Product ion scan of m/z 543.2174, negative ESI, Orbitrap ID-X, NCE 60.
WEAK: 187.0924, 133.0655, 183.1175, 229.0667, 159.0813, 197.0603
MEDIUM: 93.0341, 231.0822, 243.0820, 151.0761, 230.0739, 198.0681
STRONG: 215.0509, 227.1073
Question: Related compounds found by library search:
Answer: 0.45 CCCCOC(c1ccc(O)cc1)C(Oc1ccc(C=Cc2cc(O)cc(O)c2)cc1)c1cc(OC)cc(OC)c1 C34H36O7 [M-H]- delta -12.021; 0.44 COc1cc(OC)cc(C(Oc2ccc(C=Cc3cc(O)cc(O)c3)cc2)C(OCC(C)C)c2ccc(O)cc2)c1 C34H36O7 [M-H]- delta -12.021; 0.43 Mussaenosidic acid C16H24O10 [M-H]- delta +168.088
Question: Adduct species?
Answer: [M-H]-
Question: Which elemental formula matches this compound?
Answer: C33H33FO6
Question: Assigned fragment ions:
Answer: 243.0820 C18H11O-, 231.0822 C14H12FO2-, 230.0739 C17H10O-, 227.1073 C15H15O2-, 215.0509 C13H8FO2-, 198.0681 C13H10O2-, 151.0761 C9H11O2-, 93.0341 C6H5O-
Question: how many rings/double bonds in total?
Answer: 17
Question: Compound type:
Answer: Benzene and substituted derivatives / Diphenylethers
Question: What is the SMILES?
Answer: CCCc1c(OCCCOc2cc(O)c(-c3ccc(F)cc3)cc2CC)cccc1Oc1ccccc1C(=O)O
Question: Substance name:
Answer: Etalocib
